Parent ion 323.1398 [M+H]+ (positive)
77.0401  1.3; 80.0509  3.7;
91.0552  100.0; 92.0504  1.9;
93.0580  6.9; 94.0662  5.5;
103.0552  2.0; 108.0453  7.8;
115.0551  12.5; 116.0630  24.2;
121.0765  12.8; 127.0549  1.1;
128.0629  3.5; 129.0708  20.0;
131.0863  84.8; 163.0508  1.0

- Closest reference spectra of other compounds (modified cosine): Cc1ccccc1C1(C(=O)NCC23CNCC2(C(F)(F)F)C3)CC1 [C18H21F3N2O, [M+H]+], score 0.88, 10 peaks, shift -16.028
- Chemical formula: C19H18N2O3
- Which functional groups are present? amide, benzene ring
- Compound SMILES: Cn1c(=O)oc2cc(NC(=O)C3CCCc4ccccc43)ccc21
- Instrument: Bruker timsTOF Pro 2
- CE: 60 eV
- CCS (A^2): 180.7
